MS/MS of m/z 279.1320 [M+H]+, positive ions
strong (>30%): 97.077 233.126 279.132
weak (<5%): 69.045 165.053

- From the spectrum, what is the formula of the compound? C12H17F3N2O2
- Major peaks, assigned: 233.126 C11H16F3N2+; 97.077 C5H9N2+
- Suggested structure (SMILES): CCc1cnn(C(C)(CCCC(F)(F)F)C(=O)O)c1
- MS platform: Bruker timsTOF Pro 2
- CE: 20 eV
- Collision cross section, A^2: 156.9
